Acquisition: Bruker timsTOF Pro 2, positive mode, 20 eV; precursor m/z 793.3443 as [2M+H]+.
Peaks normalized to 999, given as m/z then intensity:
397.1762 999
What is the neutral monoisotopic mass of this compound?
396.1685
Neutral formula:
C22H24N2O5
Putative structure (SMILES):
Cc1ccc(CN2C(=O)CCC2C(=O)NCc2cccc(OCC(=O)O)c2)cc1
